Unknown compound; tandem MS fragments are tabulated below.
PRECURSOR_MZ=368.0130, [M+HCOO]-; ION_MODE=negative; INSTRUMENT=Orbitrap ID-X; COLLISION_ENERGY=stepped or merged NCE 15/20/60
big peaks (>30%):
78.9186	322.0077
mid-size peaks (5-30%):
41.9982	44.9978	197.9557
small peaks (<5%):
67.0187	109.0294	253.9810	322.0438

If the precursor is [M+HCOO]-, then M = 368.0130 - 44.9982 = 323.0148 Da.
Allowing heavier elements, C14H14BrNO3 fits at -2.8 ppm (RDBE 8).
Assign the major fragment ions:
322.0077 C14H13BrNO3-, loss of formic acid from the adduct (CH2O2)
197.9557 C7H5BrNO-, loss of C8H10O4
78.9186 Br-, loss of C15H15NO5; bromide
41.9982 CNO-, loss of C14H15BrO4; cyanate
What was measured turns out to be O=C(NCCC(O)c1ccoc1)c1cccc(Br)c1, i.e. C14H14BrNO3.
The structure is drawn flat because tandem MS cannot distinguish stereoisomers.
